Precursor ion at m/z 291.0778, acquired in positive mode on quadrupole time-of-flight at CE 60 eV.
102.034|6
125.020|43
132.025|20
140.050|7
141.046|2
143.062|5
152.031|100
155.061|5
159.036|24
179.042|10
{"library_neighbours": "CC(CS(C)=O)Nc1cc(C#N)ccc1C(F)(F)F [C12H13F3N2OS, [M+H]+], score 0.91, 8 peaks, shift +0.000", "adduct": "[M+H]+", "candidate_formulas": "C11H16Cl2N4O (+1.4 ppm), C12H13F3N2OS (+1.6 ppm), C11H12F2N2O5 (-3.1 ppm), C17H10F4 (-4.6 ppm); 55 CHNOPSFCl formulas within 10 ppm", "formula": "C12H13F3N2OS", "smiles": "CC(CNc1cc(C#N)ccc1C(F)(F)F)S(C)=O"}
